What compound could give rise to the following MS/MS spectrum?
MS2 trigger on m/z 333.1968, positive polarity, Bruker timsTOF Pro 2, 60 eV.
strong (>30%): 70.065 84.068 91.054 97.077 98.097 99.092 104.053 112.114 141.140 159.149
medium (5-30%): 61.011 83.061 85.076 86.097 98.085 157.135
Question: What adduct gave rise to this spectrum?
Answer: [M+H]+
Question: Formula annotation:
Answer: C14H28N4O3S
Question: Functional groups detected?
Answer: amide, alcohol, tertiary amine, urea, thioether, piperazine
Question: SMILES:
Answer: CCC(O)CN1CCN(C(=O)C(CCSC)NC(N)=O)CC1
